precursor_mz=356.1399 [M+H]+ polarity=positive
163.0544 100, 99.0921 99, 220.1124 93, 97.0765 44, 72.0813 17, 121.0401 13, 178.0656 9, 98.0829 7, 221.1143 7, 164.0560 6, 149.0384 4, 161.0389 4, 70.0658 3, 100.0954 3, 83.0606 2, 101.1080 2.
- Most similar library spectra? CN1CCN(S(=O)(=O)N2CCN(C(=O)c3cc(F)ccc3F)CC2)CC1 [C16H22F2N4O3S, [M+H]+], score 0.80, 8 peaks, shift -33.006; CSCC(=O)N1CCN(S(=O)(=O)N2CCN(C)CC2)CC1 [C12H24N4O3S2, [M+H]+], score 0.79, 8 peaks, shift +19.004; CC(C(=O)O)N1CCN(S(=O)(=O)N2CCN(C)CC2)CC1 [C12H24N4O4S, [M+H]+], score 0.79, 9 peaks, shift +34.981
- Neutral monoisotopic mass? 355.1314
- Candidate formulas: C14H21N5O4S (+3.4 ppm), C13H23ClFN3O5 (+4.5 ppm), C16H19F2N3O4 (-4.9 ppm), C11H19F2N5O6 (+6.4 ppm); 73 CHNOPSFCl formulas within 10 ppm
- Formula: C14H21N5O4S
- Assign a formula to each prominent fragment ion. 220.1124 C8H18N3O2S+; 121.0401 C6H5N2O+; 99.0921 C5H11N2+; 97.0765 C5H9N2+; 72.0813 C4H10N+
- Top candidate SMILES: CC(C)NS(=O)(=O)N1CCN(Cc2nc(-c3ccco3)no2)CC1
- Instrument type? Bruker timsTOF Pro 2
- Which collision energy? 40 eV
- CCS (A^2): 183.5
